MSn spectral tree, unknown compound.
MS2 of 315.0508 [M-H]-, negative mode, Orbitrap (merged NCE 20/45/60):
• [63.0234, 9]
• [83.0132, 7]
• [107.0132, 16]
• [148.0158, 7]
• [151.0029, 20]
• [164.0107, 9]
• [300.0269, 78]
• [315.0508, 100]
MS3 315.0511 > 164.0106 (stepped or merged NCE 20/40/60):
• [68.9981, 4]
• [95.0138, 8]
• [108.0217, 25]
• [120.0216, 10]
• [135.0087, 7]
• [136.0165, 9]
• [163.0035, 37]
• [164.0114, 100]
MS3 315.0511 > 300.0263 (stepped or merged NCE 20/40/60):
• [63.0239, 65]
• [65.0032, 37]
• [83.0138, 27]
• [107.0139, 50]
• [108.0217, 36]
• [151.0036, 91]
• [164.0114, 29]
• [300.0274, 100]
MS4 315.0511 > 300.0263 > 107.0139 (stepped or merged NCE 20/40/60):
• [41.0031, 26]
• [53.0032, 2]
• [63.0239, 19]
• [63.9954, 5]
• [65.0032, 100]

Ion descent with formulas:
C16H11O7- -(C8H7O3)-> C8H4O4-
C16H11O7- -(CH3)-> C15H8O7- -(C9H5O5)-> C6H3O2-
FORMULA: C16H12O7
SMILES: COc1ccc(-c2oc3cc(O)cc(O)c3c(=O)c2O)cc1O
NAME: Tamarixetin
REPORTED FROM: Ginkgo biloba, Chromolaena odorata, Tamarix senegalensis and 8 more
